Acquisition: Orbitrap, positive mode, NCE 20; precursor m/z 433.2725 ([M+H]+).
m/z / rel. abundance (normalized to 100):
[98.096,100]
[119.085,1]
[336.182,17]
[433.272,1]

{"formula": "C25H32N6O", "smiles": "CN1CCN(c2ccc(-n3cc(-c4ccncc4OCC4CCNCC4)cn3)cc2)CC1", "name": "MELK-8a"}
